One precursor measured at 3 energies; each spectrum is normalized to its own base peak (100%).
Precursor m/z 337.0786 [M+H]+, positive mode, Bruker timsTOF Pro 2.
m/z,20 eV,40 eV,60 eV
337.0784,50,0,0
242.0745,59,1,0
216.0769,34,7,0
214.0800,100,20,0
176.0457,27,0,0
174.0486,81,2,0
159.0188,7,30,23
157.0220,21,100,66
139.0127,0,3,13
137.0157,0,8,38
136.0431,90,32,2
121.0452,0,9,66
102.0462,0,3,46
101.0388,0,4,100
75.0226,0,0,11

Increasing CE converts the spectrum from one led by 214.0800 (C11H14ClFN+) to one led by 101.0388 (C8H5+).
Q: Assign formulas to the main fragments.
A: 242.0745 C12H14ClFNO+, 214.0800 C11H14ClFN+, 174.0486 C8H10ClFN+, 157.0220 C8H7ClF+, 137.0157 C8H6Cl+, 136.0431 C4H10NO2S+, 121.0452 C8H6F+, 102.0462 C8H6+
Q: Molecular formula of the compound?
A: C13H18ClFN2O3S
Q: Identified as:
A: N-[2-(2-chloro-4-fluorophenyl)ethyl]-2-methanesulfonamido-2-methylpropanamide
Q: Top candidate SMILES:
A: CC(C)(NS(C)(=O)=O)C(=O)NCCc1ccc(F)cc1Cl
